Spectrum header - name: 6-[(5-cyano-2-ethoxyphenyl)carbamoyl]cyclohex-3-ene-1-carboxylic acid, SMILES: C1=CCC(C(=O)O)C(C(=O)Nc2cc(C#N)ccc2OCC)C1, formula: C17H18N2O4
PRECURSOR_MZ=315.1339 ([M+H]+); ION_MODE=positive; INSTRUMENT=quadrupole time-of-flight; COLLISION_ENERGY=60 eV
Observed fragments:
77.039[60] <C6H5+>
79.054[79] <C6H7+>
80.049[31] <C5H6N+>
90.034[34] <C6H4N+>
105.045[100] <C6H5N2+>
118.029[13] <C7H4NO+>
133.040[26] <C7H5N2O+>
134.048[18] <C7H6N2O+>
135.056[63] <C7H7N2O+>
145.040[15] <C8H5N2O+>
161.035[61] <C8H5N2O2+>
195.056[23] <C12H7N2O+>
Collision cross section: 177.0
